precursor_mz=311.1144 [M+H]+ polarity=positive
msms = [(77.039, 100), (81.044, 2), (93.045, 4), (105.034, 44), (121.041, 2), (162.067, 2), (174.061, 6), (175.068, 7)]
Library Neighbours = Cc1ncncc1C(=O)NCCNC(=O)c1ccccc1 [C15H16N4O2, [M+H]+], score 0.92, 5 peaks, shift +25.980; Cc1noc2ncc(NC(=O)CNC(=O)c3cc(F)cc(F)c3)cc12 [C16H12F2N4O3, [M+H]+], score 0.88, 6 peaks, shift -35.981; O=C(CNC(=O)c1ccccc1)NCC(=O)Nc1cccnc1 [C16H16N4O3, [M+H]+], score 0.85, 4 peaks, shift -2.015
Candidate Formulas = C16H14N4O3 (+1.7 ppm), C11H23ClN4S2 (+6.0 ppm), C7H17F3N4O6 (-9.3 ppm), C9H19N4O6P (+9.4 ppm); 45 CHNOPSFCl formulas within 10 ppm
Formula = C16H14N4O3
Fragments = 105.034 C7H5O+; 93.045 C5H5N2+; 77.039 C6H5+
Diagnostic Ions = 105.034 = benzoyl, 77.039 = phenyl
Smiles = Cc1noc2ncc(NC(=O)CNC(=O)c3ccccc3)cc12
Instrument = Bruker timsTOF Pro 2
Collision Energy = 60 eV
Ccs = 177.4
